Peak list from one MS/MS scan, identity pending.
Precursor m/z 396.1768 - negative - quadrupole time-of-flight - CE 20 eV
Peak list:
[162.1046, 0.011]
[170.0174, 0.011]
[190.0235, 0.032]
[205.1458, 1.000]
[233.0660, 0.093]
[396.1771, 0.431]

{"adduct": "[M-H]-", "formula": "C17H22F3N7O", "smiles": "C1Cn2c(C3CCCC3)nnc2C(C)N1C(=O)Nc1cnn(CC(F)(F)F)c1"}
